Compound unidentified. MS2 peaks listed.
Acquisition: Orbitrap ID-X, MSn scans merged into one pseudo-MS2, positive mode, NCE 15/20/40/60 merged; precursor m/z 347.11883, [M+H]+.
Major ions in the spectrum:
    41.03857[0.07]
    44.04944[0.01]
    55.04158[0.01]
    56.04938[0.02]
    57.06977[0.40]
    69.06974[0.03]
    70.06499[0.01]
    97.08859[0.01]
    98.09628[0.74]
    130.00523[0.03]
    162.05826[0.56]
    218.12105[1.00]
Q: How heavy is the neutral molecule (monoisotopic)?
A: 346.1118
Q: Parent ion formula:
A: C15H24ClN2O3S+
Q: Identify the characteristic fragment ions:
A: 57.06977 = butyl cation
Q: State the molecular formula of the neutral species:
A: C15H23ClN2O3S
Q: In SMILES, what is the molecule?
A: CC(C)CS(=O)(=O)N1CCC(COc2ccncc2Cl)CC1
